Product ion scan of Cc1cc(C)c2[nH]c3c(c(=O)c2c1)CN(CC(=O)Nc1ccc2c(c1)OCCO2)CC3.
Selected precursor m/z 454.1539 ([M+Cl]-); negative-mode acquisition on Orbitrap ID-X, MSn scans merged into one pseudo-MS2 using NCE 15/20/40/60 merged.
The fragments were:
121.017 15
149.012 50
179.046 51 C8H7N2O3-
186.092 26 C12H12NO-
198.092 46 C13H12NO-
207.077 100 C10H11N2O3-
241.134 30 C15H17N2O-
418.177 46 C24H24N3O4-
